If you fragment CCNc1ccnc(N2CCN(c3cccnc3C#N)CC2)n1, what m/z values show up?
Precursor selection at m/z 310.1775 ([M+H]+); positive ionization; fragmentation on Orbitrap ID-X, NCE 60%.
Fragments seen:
big peaks (over 30%) at m/z 165.1134.
mid-size peaks (5 to 30%) at m/z 191.1291, 163.0977, 146.0711, 137.0820, 123.0914, 122.0711, 119.0602, 97.0758, 95.0601, 94.0397, 69.0445.
